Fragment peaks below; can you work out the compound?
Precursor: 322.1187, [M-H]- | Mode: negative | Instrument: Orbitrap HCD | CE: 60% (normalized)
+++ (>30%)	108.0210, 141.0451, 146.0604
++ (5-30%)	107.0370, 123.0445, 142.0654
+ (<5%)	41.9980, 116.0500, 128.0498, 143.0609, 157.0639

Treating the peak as [M-H]- leaves a neutral of 322.1187 + 1.0073 = 323.1260 Da.
Got 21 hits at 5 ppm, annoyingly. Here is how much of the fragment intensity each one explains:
C12H18N7O2P +0.1 ppm, 100%
C11H14FN9O2 +1.6 ppm, 100%
C18H17N3O3 -3.1 ppm, 100%
Result: C18H17N3O3 (-3.1 ppm, RDBE 12). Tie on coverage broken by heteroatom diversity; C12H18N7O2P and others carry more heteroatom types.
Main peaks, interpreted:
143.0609 C9H7N2-, loss of C9H9NO3
141.0451 C9H5N2-, loss of C9H11NO3
128.0498 C9H6N-, loss of C9H10N2O3
123.0445 C7H7O2-, loss of C11H9N3O
41.9980 CNO-, loss of C17H16N2O2; cyanate
Matched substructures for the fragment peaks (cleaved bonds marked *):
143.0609 *N=Cc1c[nH]c2ccccc12
141.0451 *N=Cc1c[nH]c2ccccc12
123.0445 *Oc1ccccc1OC
Result: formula C18H17N3O3, SMILES c12ccccc1c(C=NNC(=O)COc1ccccc1OC)c[nH]2
